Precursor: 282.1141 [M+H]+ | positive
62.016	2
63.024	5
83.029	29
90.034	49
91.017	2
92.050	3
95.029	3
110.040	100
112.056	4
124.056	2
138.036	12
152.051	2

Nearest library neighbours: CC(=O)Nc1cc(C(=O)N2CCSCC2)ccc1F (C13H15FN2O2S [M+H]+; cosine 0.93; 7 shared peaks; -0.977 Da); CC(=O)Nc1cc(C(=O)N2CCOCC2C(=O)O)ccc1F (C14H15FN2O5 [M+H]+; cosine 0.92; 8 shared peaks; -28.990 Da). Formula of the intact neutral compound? C14H16FNO4. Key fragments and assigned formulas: 138.036 C7H5FNO+; 112.056 C6H7FN+; 110.040 C6H5FN+; 90.034 C6H4N+. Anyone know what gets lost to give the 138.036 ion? C7H12O3. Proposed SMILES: CC(=O)Nc1cc(C(=O)OCC2(C)COC2)ccc1F. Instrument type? Bruker timsTOF Pro 2. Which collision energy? 60 eV. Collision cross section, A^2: 163.3.
